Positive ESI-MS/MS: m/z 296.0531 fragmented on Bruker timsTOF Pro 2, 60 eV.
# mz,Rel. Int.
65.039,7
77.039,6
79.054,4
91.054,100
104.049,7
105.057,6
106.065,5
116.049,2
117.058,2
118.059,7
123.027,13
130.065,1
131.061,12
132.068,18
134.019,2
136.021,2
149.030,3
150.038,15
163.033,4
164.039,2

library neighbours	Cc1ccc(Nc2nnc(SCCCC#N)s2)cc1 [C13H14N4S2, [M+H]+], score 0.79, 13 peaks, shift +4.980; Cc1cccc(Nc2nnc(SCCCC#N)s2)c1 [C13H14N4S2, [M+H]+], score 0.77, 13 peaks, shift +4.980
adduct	[M+H]+
candidate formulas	C20H9NS (+0.9 ppm), C7H14ClF3N3O2P (-2.0 ppm), C12H13N3O2S2 (+3.1 ppm), C11H10ClN5O3 (-4.7 ppm), C10H4F3N7O (+9.8 ppm); 57 CHNOPSFCl formulas within 10 ppm
formula	C12H13N3O2S2
fragments	104.049 C7H6N+; 91.054 C7H7+; 77.039 C6H5+
diagnostic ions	77.039 = phenyl
smiles	COC(=O)CSc1nnc(Nc2cccc(C)c2)s1
